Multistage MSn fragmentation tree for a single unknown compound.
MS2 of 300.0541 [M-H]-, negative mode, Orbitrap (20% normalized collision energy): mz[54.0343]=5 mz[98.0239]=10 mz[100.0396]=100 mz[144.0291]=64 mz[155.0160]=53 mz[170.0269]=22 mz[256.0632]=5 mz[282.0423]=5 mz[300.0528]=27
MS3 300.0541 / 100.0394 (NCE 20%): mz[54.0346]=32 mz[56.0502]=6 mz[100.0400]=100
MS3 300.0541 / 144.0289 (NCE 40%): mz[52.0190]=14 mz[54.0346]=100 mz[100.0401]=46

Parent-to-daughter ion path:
C12H14NO6S-, minus C8H8O4S gives C4H6NO2-
Q: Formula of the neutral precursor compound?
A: C12H15NO6S
Q: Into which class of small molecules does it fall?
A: Organic acids and derivatives > Carboxylic acids and derivatives > Amino acids, peptides, and analogues
Q: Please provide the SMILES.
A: Cc1ccc(S(=O)(=O)NC(CCC(=O)O)C(=O)O)cc1
